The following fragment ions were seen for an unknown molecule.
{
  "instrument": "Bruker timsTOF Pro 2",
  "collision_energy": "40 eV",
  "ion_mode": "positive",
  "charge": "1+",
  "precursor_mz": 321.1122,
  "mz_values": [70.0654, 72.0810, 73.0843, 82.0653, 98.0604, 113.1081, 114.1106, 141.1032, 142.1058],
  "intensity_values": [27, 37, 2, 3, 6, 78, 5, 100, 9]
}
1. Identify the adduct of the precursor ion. [M+H]+
2. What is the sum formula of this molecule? C15H17ClN4O2
3. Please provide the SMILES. CN1CCC(N(C)Cc2nc(-c3cccc(Cl)c3)no2)C1=O
